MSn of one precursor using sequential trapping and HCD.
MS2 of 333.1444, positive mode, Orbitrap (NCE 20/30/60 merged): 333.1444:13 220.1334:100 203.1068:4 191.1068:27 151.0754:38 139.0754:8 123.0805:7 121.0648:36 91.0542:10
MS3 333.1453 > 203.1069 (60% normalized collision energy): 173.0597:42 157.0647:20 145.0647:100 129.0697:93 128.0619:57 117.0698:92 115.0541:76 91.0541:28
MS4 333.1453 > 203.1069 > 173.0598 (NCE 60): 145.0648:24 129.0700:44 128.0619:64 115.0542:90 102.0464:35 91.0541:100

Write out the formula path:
C17H21N2O5+ -(C4H6N2O3)-> C13H15O2+ -(C2H6)-> C11H9O2+
adduct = [M+H]+
formula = C17H20N2O5
smiles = COc1ccc(OC)c(C2CCCN2Cc2nc(C(=O)O)co2)c1
